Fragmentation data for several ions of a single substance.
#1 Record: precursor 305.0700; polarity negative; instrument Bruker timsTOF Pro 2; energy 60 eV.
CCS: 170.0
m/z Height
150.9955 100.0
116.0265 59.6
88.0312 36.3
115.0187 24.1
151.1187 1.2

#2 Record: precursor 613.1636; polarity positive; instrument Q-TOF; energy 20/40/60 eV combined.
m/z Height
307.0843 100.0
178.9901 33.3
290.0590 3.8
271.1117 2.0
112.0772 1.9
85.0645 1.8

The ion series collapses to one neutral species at 306.0773 from 305.0700 as [M-H]-; 306.0782 from 613.1636 as [2M+H]+.
What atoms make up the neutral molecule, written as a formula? C15H15ClN2O3
Product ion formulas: from the [2M+H]+ precursor, 307.0843 C15H16ClN2O3+, 178.9901 C9H4ClO2+
Report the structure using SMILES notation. CC1NC(=O)CCC1NC(=O)c1c(Cl)oc2ccccc12
